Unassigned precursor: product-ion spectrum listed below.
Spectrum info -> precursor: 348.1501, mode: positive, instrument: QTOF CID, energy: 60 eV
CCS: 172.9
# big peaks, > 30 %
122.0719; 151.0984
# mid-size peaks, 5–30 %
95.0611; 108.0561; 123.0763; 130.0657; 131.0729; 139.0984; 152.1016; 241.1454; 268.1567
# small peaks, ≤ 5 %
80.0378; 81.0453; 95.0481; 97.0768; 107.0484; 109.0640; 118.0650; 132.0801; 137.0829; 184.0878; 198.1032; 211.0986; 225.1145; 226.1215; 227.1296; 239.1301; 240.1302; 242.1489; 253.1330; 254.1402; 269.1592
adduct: [M+H]+
formula: C16H21N5O2S
name: 4-(1-methanesulfonyl-2,3,4,5-tetrahydro-1H-1,4-benzodiazepin-4-yl)-N,N-dimethylpyrimidin-2-amine
smiles: CN(C)c1nccc(N2CCN(S(C)(=O)=O)c3ccccc3C2)n1
